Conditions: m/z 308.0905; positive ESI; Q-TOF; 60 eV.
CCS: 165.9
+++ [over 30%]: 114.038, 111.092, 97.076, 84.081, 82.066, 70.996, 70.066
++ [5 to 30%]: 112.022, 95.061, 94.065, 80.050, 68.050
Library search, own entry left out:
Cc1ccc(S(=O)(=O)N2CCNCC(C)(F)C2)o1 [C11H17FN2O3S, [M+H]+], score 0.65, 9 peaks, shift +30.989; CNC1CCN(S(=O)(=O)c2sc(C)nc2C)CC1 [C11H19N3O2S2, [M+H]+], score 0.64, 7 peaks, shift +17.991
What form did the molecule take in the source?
[M+H]+
Formula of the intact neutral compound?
C11H18FN3O2S2
Annotated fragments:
114.038 C5H8NS+; 112.022 C5H6NS+; 111.092 C6H11N2+; 97.076 C5H9N2+; 84.081 C5H10N+; 82.066 C5H8N+; 70.066 C4H8N+; 68.050 C4H6N+
Double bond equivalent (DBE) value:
4
Report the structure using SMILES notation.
s1c(C)nc(C)c1S(=O)(=O)N1CCNCC(C)(F)C1
